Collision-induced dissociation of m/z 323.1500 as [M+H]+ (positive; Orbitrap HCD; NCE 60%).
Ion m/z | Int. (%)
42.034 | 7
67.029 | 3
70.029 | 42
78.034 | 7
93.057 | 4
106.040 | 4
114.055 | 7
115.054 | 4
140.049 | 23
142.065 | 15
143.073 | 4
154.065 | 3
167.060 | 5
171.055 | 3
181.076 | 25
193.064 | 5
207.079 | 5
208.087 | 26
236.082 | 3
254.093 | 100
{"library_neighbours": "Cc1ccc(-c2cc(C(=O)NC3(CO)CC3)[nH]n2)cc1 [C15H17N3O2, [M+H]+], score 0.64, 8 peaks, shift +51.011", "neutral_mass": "322.1430", "formula": "C18H18N4O2", "name": "7-methyl-2-(4-morpholinylcarbonyl)-5-phenylpyrazolo[1,5-a]pyrimidine", "smiles": "c1ccccc1-c1cc(C)n2nc(C(=O)N3CCOCC3)cc2n1"}
